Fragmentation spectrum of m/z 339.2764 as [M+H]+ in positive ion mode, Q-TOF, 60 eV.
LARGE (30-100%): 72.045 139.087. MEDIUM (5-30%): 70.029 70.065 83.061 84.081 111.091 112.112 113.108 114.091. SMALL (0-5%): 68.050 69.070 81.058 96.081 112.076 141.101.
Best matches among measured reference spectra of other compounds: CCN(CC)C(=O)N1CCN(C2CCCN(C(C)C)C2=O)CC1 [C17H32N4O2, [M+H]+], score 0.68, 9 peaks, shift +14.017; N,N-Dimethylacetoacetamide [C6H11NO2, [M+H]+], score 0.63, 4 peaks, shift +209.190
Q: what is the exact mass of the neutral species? 338.2682
Which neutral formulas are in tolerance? C11H34N10S (+0.8 ppm), C18H34N4O2 (+2.8 ppm), C13H35ClN8 (+5.3 ppm), C13H32F2N8 (-7.9 ppm), C23H34N2 (-9.1 ppm); 7 CHNOPSFCl formulas within 10 ppm
Which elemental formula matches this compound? C18H34N4O2
Major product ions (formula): 139.087 C7H11N2O+, 113.108 C6H13N2+, 84.081 C5H10N+, 72.045 C3H6NO+, 70.029 C3H4NO+
The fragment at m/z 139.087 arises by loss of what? C11H24N2O
Annotated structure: CCN(C(=O)N1CCN(C(C)C(=O)N2CCCCC2)CC1)C(C)C
Compound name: N-ethyl-4-[1-oxo-1-(piperidin-1-yl)propan-2-yl]-N-(propan-2-yl)piperazine-1-carboxamide
